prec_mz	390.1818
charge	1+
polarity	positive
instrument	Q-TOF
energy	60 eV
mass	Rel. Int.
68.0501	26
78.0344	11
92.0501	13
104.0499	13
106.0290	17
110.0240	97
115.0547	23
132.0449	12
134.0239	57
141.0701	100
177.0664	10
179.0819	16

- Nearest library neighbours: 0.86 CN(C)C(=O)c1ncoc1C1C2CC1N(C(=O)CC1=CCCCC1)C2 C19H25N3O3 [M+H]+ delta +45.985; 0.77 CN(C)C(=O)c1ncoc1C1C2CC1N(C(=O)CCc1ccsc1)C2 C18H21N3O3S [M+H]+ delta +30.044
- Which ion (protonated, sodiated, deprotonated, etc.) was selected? [M+H]+
- Molecular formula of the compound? C23H23N3O3
- SMILES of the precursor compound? CN(C)C(=O)c1ncoc1C1C2CC1N(C(=O)Cc1ccc3ccccc3c1)C2
- Can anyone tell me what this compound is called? N,N-dimethyl-5-{2-[2-(naphthalen-2-yl)acetyl]-2-azabicyclo[2.1.1]hexan-5-yl}-1,3-oxazole-4-carboxamide
